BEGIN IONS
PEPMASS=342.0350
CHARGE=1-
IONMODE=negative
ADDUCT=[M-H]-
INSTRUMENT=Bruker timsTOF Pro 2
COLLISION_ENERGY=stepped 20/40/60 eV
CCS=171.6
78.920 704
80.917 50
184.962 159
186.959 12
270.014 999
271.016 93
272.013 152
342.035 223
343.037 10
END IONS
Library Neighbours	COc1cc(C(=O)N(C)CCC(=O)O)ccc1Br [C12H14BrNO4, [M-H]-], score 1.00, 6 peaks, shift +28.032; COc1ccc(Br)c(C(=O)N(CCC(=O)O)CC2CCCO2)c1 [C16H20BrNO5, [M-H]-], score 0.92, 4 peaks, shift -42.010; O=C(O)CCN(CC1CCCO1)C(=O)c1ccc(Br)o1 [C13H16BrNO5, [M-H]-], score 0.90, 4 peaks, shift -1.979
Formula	C14H18BrNO4
Fragments	270.014 C11H13BrNO2-; 184.962 C7H6BrO-; 78.920 Br-
Smiles	COc1cc(C(=O)N(CCC(=O)O)C(C)C)ccc1Br
